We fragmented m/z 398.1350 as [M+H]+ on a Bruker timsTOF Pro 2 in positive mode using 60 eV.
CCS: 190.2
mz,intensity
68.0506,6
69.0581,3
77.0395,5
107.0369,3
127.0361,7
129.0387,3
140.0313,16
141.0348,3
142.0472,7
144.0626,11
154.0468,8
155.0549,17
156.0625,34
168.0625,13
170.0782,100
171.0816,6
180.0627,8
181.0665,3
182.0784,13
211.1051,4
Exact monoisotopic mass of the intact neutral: 397.1272
Possible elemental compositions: C18H21F2N3O3S (+1.4 ppm), C13H28Cl2F2N3O2P (+3.3 ppm), C12H22F2N7O2PS (+4.0 ppm), C11H26Cl2FN5O5 (-4.5 ppm), C14H17F2N9OS (+8.2 ppm); 142 CHNOPSFCl formulas within 10 ppm
Assigned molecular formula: C18H21F2N3O3S
Label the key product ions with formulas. 182.0784 C10H10F2N+; 170.0782 C9H10F2N+; 168.0625 C9H8F2N+; 156.0625 C8H8F2N+; 140.0313 C7H4F2N+
What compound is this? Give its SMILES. CCOc1ccc(S(=O)(=O)N2CCCN(c3ccc(F)c(F)c3)CC2)cn1
